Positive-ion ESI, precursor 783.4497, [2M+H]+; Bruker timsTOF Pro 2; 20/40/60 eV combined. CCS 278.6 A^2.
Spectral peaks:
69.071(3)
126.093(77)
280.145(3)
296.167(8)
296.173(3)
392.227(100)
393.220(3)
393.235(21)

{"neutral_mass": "391.2220", "formula": "C19H29N5O4", "groups": "amide", "smiles": "CC(C)(NC(=O)C1CCC(NC(=O)C2CCCC2)CC1)c1noc(C(N)=O)n1", "name": "3-{2-[(4-cyclopentaneamidocyclohexyl)formamido]propan-2-yl}-1,2,4-oxadiazole-5-carboxamide"}
